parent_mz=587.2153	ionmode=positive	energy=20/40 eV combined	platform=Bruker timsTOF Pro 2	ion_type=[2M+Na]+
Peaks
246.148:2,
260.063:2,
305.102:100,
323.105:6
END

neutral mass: 282.1117
formula: C15H14N4O2
fragments: 305.102 C15H14N4NaO2+
